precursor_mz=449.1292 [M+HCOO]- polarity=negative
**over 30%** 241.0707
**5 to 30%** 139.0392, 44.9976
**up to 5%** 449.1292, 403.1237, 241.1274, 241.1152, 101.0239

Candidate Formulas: C17H24O11 (-2.1 ppm), C17H15F3N8O (-2.7 ppm), C13H27Cl2FN6OS (-4.5 ppm); 84 CHNOPSFCl formulas within 5 ppm
Formula: C17H24O11
Precursor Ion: C18H25O13-
Neutral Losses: CH2O2 (formic acid from the adduct) to 403.1237
Class: Terpene glycosides
Np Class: Terpenoids / Monoterpenoids
Name: Feretoside
Smiles: COC(=O)C1=COC(OC2OC(CO)C(O)C(O)C2O)C2C(CO)=CC(O)C12
Main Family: Rubiaceae
Instrument: Orbitrap ID-X
Collision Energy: 15% (normalized)
